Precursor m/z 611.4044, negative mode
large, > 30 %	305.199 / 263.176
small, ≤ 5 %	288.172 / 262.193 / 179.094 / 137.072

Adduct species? [2M-H]-. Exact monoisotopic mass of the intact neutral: 306.2056. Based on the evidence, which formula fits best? C16H26N4O2. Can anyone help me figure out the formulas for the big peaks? 305.199 C16H25N4O2-, 262.193 C15H24N3O-, 179.094 C8H11N4O-. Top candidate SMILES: CCCC(C(=O)N1CCC(c2cc(O)nc(N)n2)C1)C(C)C. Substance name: 1-[3-(2-amino-6-hydroxypyrimidin-4-yl)pyrrolidin-1-yl]-2-(propan-2-yl)pentan-1-one. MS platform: Bruker timsTOF Pro 2. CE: 60 eV. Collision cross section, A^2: 279.1.
